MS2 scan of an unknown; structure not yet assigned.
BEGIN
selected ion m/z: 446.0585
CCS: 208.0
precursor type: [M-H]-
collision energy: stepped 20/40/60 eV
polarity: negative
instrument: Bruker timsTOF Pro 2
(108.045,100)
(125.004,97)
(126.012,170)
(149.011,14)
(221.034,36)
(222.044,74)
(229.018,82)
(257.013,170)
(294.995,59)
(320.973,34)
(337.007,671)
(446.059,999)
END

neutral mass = 447.0656
precursor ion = C20H17ClN3O5S-
fragments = 320.973 C13H6ClN2O4S-, 126.012 C6H5ClN-, 108.045 C6H6NO-
formula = C20H18ClN3O5S
rdbe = 13
groups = amide, methoxy, aniline nitrogen, sulfonamide, benzene ring, aryl chloride
smiles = COc1ccc(NC(=O)c2cc(C3CC3)on2)cc1S(=O)(=O)Nc1ccccc1Cl
name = N-{3-[(2-chlorophenyl)sulfamoyl]-4-methoxyphenyl}-5-cyclopropyl-1,2-oxazole-3-carboxamide
